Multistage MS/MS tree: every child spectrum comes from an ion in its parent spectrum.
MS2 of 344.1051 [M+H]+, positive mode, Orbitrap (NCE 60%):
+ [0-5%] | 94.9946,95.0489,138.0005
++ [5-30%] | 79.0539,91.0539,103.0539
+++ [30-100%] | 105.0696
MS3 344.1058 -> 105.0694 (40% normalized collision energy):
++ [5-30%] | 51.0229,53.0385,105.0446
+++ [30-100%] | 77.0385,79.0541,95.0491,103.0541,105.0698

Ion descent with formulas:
C17H18N3O3S+ -(C9H9N3O3S)-> C8H9+
Question: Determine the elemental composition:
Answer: C17H17N3O3S
Question: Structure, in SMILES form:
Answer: CCOC(=O)c1sc(C)c2c(=O)n(CCc3ccccc3)nnc12
